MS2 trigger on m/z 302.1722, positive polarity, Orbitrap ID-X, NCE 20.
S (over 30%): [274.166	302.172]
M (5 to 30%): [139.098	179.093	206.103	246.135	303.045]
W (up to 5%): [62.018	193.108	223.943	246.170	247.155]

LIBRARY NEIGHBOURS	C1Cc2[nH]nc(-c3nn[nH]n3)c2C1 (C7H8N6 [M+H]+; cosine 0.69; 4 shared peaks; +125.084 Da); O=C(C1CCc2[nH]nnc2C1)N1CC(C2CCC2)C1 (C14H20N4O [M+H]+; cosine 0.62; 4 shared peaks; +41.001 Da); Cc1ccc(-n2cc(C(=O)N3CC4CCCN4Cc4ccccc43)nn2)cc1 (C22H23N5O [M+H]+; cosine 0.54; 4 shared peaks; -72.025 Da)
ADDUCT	[M+H]+
NEUTRAL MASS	301.1651
CANDIDATE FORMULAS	C10H24FN3O6 (0.0 ppm), C14H19N7O (-0.6 ppm), C13H23N3O5 (+3.8 ppm), C11H20FN7O2 (-4.4 ppm); 9 CHNOPSFCl formulas within 5 ppm
FORMULA	C14H19N7O
FRAGMENTS	179.093 C8H11N4O+; 139.098 C6H11N4+
GROUPS	amide
SMILES	CC1CN(C(=O)c2cn(CC3CCC3)nn2)c2ncnn2C1
